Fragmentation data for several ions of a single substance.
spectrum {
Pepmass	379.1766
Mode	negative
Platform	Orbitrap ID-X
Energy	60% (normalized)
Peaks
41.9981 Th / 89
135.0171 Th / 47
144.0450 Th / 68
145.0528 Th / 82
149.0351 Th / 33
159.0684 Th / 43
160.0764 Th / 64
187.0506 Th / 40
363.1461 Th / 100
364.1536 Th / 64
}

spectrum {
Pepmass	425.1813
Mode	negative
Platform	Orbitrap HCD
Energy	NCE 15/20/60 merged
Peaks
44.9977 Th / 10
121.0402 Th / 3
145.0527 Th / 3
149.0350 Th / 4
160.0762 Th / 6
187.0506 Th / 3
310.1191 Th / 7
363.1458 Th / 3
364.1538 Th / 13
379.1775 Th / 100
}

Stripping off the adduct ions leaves 380.1839 from 379.1766 as [M-H]-, 380.1831 from 425.1813 as [M+HCOO]-.
Neutral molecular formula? C21H24N4O3
Formula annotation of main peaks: from the [M+HCOO]- precursor, 379.1775 C21H23N4O3-, 363.1458 C20H19N4O3-, 310.1191 C17H16N3O3-, 187.0506 C10H7N2O2-, 160.0762 C10H10NO-
Identify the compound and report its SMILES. C(=O)(NCc1cccc(N2CCOCC2)n1)c1ccc2c(c1)NC(=O)C2(C)C
